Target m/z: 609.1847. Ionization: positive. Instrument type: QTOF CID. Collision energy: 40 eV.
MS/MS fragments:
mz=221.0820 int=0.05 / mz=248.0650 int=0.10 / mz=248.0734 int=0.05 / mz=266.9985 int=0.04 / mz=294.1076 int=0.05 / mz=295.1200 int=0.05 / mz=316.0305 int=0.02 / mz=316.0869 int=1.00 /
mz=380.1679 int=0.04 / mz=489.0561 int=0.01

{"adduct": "[2M+Na]+", "formula": "C11H14F3N3O3"}
